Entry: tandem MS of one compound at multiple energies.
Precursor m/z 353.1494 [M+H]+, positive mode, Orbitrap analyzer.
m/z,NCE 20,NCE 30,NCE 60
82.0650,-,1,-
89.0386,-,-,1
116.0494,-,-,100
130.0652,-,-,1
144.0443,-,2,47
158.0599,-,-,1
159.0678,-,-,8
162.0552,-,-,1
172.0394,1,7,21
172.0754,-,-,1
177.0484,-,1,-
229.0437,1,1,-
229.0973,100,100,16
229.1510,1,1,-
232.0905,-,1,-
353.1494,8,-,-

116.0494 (C8H6N+) becomes the base peak at high energy, while 229.0973 (C13H13N2O2+) holds that role at low energy.
{"formula": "C20H20N2O4", "smiles": "c1(OCCN(C)C(=O)c2cc(=O)[nH]c3ccccc23)ccccc1OC", "name": "N-[2-(2-methoxyphenoxy)ethyl]-N-methyl-2-oxo-1,2-dihydroquinoline-4-carboxamide"}
